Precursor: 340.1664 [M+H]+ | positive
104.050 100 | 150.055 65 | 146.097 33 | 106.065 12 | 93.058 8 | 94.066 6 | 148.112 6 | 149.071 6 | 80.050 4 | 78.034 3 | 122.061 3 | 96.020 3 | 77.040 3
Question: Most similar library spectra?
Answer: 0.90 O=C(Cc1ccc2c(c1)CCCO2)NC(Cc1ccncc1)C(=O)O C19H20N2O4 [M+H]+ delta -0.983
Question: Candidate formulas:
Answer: C19H21N3O3 (+2.5 ppm), C14H22ClN7O (+5.0 ppm), C13H26ClN3O5 (+8.9 ppm), C9H25N9OS2 (-9.5 ppm); 44 CHNOPSFCl formulas within 10 ppm
Question: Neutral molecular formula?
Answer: C19H21N3O3
Question: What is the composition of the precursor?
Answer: C19H22N3O3+
Question: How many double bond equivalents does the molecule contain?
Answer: 11
Question: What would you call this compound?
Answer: 3-(pyridin-4-yl)-2-{[3-(pyrrolidin-1-yl)phenyl]formamido}propanoic acid
Question: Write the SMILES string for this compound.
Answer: O=C(NC(Cc1ccncc1)C(=O)O)c1cccc(N2CCCC2)c1
Question: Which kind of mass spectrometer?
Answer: Bruker timsTOF Pro 2
Question: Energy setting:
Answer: 60 eV
Question: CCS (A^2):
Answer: 153.0
